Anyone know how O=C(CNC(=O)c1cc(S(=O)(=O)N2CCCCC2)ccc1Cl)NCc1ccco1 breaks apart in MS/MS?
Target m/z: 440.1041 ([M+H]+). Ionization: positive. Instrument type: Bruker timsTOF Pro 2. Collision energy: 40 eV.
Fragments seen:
81.0334 100 C5H5O+
138.9945 4 C7H4ClO+
154.9899 2
202.9563 6 C7H4ClO3S+
238.0630 3
286.0300 27 C12H13ClNO3S+
